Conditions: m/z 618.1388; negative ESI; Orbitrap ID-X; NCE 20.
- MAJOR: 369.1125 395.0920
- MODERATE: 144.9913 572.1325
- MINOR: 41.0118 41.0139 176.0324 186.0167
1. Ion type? [M+HCOO]-
2. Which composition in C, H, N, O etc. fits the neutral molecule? C25H22F3N7O4S
3. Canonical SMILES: CN(c1ccc(NC(=O)Nc2ccc(OC(F)(F)F)cc2)cc1)c1ccnc(Nc2cccc(S(N)(=O)=O)c2)n1
